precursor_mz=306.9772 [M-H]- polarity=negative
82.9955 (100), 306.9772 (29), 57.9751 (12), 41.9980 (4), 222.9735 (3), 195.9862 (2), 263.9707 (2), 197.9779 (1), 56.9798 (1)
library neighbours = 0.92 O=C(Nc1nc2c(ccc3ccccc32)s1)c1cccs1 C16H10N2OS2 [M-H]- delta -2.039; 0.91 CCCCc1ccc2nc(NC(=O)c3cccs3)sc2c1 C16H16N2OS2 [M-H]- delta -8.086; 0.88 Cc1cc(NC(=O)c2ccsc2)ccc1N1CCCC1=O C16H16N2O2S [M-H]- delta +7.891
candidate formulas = C13H9ClN2OS2 (0.0 ppm), C9H6ClFN2O7 (-0.9 ppm), C18H3ClF2O (+1.4 ppm), C8HClF4N6O (+2.7 ppm), C9H7F2N2O4PS (+4.1 ppm); 38 CHNOPSFCl formulas within 5 ppm
formula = C13H9ClN2OS2
fragments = 82.9955 C4H3S-, 41.9980 CNO-
diagnostic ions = 41.9980 = cyanate
smiles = Cc1cc(Cl)cc2sc(NC(=O)c3cccs3)nc12
instrument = Orbitrap ID-X
collision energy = 45% (normalized)
